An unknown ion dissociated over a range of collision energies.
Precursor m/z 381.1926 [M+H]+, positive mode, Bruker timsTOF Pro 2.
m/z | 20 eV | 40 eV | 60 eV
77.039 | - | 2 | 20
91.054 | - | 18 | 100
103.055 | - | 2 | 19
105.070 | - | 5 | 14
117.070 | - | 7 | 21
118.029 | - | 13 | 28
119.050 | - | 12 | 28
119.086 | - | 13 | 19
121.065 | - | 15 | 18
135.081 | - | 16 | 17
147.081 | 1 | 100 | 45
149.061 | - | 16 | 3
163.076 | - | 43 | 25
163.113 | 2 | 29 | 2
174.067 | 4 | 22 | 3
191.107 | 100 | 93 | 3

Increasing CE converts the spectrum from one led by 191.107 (C12H15O2+) to one led by 91.054 (C7H7+).
Formula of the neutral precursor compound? C21H24N4O3
Translate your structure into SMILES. CCOc1cc2c(cc1CNC(=O)c1ccc3c(c1)nnn3CC)OC(C)C2
